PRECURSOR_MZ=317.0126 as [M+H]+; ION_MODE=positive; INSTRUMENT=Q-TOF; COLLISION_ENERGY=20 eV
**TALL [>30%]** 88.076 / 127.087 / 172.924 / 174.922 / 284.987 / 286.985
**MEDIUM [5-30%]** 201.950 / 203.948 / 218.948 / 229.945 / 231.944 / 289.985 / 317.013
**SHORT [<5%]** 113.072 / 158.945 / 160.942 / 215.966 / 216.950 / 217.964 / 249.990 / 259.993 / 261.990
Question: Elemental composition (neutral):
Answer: C11H13BrN2O4
Question: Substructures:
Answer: amide; lactam; methoxy; furan; aryl bromide
Question: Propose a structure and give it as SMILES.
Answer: COCCN1CN(C(=O)c2occc2Br)CC1=O
